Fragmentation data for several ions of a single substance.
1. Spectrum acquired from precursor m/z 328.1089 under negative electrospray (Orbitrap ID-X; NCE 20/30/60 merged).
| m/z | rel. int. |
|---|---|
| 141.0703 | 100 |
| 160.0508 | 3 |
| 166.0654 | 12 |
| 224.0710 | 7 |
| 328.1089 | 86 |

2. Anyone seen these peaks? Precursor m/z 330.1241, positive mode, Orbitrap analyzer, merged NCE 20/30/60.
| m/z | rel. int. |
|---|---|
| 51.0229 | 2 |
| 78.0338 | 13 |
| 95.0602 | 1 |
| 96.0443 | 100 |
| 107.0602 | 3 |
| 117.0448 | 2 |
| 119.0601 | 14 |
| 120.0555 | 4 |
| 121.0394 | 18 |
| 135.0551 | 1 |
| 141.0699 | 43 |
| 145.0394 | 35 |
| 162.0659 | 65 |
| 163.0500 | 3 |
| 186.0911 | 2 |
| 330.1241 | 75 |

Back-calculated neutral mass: 329.1162 from 328.1089 as [M-H]-, 329.1168 from 330.1241 as [M+H]+.
formula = C20H15N3O2
fragments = from the [M-H]- precursor, 166.0654 C12H8N-; 160.0508 C8H6N3O-; 141.0703 C11H9-
smiles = O=C(Cc1cccc2ccccc12)Nc1cc(-c2ccccn2)no1
name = 2-(NAPHTHALEN-1-YL)-N-[3-(PYRIDIN-2-YL)-1,2-OXAZOL-5-YL]ACETAMIDE
